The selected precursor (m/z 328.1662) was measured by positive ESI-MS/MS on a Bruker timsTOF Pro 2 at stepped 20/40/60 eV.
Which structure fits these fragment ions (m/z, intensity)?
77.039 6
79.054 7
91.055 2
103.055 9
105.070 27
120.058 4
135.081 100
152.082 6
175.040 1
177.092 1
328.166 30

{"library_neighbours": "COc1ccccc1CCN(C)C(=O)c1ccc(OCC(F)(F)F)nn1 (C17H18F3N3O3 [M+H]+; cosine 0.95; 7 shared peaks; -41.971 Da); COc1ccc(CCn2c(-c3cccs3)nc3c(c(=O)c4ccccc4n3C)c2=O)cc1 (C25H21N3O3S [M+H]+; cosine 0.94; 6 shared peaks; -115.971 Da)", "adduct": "[M+H]+", "neutral_mass": "327.1583", "formula": "C18H21N3O3", "fragments": "152.082 C7H10N3O+, 135.081 C9H11O+, 120.058 C6H6N3+, 105.070 C8H9+, 103.055 C8H7+, 79.054 C6H7+, 77.039 C6H5+", "rdbe": "10", "smiles": "CCCc1nc(-c2noc(CC(C)c3ccccc3OC)n2)co1"}
